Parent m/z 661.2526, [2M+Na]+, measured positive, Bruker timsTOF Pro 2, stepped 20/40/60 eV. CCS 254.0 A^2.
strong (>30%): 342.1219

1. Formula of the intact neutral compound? C19H17N3O2
2. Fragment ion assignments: 342.1219 C19H17N3NaO2+
3. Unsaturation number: 13
